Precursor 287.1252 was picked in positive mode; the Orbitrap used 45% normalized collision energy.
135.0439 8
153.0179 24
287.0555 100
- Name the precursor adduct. [M+Na]+
- Exact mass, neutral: 264.1362
- Which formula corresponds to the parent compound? C15H20O4
- What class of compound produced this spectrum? Lipids and lipid-like molecules > Prenol lipids > Terpene lactones
- Exam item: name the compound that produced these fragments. (4R)-3-methylidene-4-[(E)-3-methyl-4-(4-methyl-5-oxooxolan-2-yl)but-2-enyl]oxolan-2-one
- In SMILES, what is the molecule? C=C1C(=O)OCC1CC=C(C)CC1CC(C)C(=O)O1
- Exam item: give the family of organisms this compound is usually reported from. Asteraceae
